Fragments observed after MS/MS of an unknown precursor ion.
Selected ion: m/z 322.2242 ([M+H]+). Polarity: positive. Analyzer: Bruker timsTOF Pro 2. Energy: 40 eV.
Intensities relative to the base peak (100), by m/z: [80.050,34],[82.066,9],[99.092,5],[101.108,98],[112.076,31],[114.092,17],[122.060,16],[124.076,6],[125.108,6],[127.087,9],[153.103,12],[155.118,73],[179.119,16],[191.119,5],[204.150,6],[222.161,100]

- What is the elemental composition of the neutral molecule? C16H27N5O2
- Anyone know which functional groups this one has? amide; methoxy; tertiary amine; piperazine; pyrrolidine; imidazole
- Proposed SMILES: COC1CC(c2ncc[nH]2)N(CCC(=O)N2CCN(C)CC2)C1
